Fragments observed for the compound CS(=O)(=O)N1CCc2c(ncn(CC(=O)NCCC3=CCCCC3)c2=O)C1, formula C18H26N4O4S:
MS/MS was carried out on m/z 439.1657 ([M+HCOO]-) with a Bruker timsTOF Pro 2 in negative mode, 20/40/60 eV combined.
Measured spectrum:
+++ 30-100%: 393.1608 [C18H25N4O4S-],78.9870 [CH3O2S-]
++ 5-30%: 242.0602 [C9H12N3O3S-],63.9635 [O2S-],228.0445 [C8H10N3O3S-]
+ 0-5%: 150.0674 [C7H8N3O-]
